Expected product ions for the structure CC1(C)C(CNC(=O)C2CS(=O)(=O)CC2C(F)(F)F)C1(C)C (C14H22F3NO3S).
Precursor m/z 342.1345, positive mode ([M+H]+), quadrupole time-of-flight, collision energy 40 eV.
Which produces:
# INTENSE
69.071 [C5H9+] / 111.117 [C8H15+] / 176.982 [C6H3F2O2S+] / 196.988 [C6H4F3O2S+] / 214.999 [C6H6F3O3S+]
# MODERATE
83.086 [C6H11+] / 103.036 [C5H5F2+] / 120.992 / 123.043 [C5H6F3+] / 146.991 [C5H4FO2S+] / 148.987 / 168.993 [C5H4F3OS+] / 194.992 [C6H5F2O3S+] / 232.025 [C6H9F3NO3S+]
